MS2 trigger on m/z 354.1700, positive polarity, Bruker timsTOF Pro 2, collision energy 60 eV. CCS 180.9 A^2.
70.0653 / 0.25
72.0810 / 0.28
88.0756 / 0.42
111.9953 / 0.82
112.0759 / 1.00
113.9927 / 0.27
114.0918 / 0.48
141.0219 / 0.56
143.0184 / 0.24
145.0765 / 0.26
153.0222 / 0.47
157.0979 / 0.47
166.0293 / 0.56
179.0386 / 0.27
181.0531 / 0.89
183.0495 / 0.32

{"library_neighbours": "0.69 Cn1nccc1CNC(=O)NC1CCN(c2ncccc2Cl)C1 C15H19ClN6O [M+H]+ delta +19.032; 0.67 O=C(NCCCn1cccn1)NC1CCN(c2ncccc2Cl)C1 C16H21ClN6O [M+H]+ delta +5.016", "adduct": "[M+H]+", "formula": "C16H24ClN5O2", "diagnostic_ions": "70.0653 = pyrrolinium (proline/pyrrolidine immonium)", "groups": "tertiary amine; urea; pyridine; morpholine; pyrrolidine; aryl chloride", "name": "3-[1-(3-chloropyridin-2-yl)pyrrolidin-3-yl]-1-[(4-methylmorpholin-2-yl)methyl]urea", "smiles": "CN1CCOC(CNC(=O)NC2CCN(c3ncccc3Cl)C2)C1"}
